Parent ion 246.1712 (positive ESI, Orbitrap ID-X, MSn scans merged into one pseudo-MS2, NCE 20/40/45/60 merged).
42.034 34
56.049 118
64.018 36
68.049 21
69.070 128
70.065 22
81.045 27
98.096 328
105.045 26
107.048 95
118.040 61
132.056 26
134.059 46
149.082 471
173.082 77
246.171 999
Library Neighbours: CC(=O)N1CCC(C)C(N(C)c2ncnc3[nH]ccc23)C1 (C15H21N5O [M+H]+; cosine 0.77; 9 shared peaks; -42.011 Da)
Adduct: [M+H]+
Formula: C13H19N5
Fragments: 173.082 C9H9N4+; 149.082 C7H9N4+; 98.096 C6H12N+; 69.070 C5H9+; 56.049 C3H6N+
Groups: secondary amine, piperidine, pyrimidine
Smiles: CC1CCNCC1N(C)c1ncnc2[nH]ccc12
